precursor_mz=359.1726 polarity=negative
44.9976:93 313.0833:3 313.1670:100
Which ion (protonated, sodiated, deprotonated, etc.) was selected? [M+HCOO]-. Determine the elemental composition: C17H22N4O2. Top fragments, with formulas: 313.1670 C17H21N4O2-. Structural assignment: C(CO)(NC(=O)c1cccc(Nc2ncccn2)c1)C(C)CC. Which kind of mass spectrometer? Orbitrap ID-X. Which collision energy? 20% (normalized).
